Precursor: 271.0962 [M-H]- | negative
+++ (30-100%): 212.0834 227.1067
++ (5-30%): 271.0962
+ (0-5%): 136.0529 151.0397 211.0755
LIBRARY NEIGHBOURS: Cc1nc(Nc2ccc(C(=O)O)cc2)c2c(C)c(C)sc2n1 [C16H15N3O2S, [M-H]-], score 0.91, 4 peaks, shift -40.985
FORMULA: C16H16O4
FRAGMENTS: 227.1067 C15H15O2-; 212.0834 C14H12O2-
CLASS: Phenylpropanoids and polyketides / Stilbenes
SMILES: COc1cc(O)c(C(=O)O)c(CCc2ccccc2)c1
INSTRUMENT: Orbitrap ID-X
COLLISION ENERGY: NCE 30
